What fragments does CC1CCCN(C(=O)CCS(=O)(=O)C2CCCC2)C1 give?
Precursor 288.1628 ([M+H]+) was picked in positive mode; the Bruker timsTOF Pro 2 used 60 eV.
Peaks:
peak_mz: [154.123, 100.112, 98.097, 83.086, 84.081, 102.986, 74.991, 126.091, 140.108, 81.071, 122.096, 108.081]
rel: [999, 948, 585, 355, 266, 229, 163, 160, 132, 102, 75, 72]
ion: ["C9H16NO+", "C6H14N+", "C6H12N+", "C6H11+", "C5H10N+", "C3H3O2S+", "C2H3OS+", "C7H12NO+", "C8H14NO+", "C6H9+", "C8H12N+", "C7H10N+"]
